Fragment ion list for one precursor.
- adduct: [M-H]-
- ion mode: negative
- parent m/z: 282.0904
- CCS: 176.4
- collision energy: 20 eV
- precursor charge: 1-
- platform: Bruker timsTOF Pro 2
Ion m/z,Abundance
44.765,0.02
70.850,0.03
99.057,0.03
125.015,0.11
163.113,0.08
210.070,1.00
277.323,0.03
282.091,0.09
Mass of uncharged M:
283.0975
Assign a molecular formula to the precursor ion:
C14H17ClNO3-
Fragment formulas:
210.070 C11H13ClNO-, 125.015 C7H6Cl-
Suggest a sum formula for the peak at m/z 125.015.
C7H6Cl-
Formula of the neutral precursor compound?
C14H18ClNO3
Key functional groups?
carboxylic acid; amide; benzene ring; aryl chloride
Which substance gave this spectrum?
3-[1-(2-chloro-3-methylphenyl)-N-(propan-2-yl)formamido]propanoic acid
Structural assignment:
Cc1cccc(C(=O)N(CCC(=O)O)C(C)C)c1Cl
